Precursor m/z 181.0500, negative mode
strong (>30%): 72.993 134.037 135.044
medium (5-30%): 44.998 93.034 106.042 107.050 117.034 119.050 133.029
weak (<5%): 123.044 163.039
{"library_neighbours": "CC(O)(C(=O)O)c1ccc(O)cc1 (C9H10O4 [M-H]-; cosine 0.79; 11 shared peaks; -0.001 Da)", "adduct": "[M-H]-", "candidate_formulas": "C4H11ClN4O2 (+1.2 ppm), C7H12F2OS (-2.3 ppm), C9H10O4 (-3.5 ppm), C10H11FS (+4.0 ppm)", "formula": "C9H10O4", "class": "Phenylpropanoids and polyketides / Phenylpropanoic acids", "groups": "carboxylic acid, phenol, alcohol, benzene ring", "smiles": "O=C(O)C(O)Cc1ccc(O)cc1", "name": "(+-)-3-(4-Hydroxyphenyl)lactic acid", "reported_from": "Homo sapiens", "instrument": "Orbitrap ID-X", "collision_energy": "60% (normalized)"}
